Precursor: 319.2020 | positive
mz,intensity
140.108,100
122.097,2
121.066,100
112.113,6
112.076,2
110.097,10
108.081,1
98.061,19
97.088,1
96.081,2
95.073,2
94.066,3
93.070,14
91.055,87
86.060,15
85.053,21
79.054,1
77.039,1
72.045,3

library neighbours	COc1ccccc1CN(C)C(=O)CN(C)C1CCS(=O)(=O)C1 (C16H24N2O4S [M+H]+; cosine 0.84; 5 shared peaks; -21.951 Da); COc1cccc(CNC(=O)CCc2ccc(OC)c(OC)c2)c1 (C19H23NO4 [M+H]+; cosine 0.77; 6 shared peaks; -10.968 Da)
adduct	[M+H]+
neutral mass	318.1943
candidate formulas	C18H26N2O3 (+1.2 ppm), C12H27N6O2P (+4.4 ppm), C13H26F4N2O2 (+5.3 ppm), C14H22N8O (+9.6 ppm); 17 CHNOPSFCl formulas within 10 ppm
formula	C18H26N2O3
fragments	140.108 C8H14NO+, 121.066 C8H9O+, 98.061 C5H8NO+, 91.055 C7H7+, 85.053 C4H7NO+
smiles	COc1ccccc1CN(C)C(=O)CN1CCOCC1C1CC1
instrument	Bruker timsTOF Pro 2
collision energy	40 eV
ccs	174.5
